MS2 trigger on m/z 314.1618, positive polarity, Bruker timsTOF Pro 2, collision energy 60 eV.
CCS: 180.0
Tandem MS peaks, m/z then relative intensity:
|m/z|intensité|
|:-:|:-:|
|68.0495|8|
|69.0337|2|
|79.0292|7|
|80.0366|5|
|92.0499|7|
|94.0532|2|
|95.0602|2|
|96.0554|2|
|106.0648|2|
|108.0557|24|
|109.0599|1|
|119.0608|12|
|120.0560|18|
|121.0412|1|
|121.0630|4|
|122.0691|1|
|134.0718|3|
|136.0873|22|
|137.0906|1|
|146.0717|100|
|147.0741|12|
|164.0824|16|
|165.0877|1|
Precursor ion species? [M+H]+. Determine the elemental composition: C16H19N5O2. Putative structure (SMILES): Cc1ccc(CNC(=O)C2CC(O)CN2c2ccncn2)nc1.
